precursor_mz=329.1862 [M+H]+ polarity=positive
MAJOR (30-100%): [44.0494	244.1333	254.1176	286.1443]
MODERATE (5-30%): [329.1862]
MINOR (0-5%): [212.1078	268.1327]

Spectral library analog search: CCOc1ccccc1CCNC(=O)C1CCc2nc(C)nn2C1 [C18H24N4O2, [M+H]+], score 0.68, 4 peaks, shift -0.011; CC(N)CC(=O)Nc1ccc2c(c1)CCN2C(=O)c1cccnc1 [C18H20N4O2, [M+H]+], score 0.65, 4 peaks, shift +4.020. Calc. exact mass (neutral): 328.1787. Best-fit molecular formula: C19H24N2O3. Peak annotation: 286.1443 C17H20NO3+, 268.1327 C17H18NO2+, 254.1176 C16H16NO2+, 244.1333 C15H18NO2+, 212.1078 C14H14NO+, 44.0494 C2H6N+. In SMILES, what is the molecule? C(=O)(CC(C)N)Nc1ccc(Oc2ccc(CCOC)cc2)cc1. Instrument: Orbitrap ID-X. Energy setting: 20% (normalized).
